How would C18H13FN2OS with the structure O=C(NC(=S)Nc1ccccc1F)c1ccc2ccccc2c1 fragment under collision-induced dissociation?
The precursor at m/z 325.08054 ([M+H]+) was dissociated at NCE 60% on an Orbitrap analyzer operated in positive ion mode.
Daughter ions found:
155.04849:999[C11H7O+] 155.06027:743 145.06435:599 129.06943:269[C10H9+] 127.05397:62[C10H7+] 103.05384:26
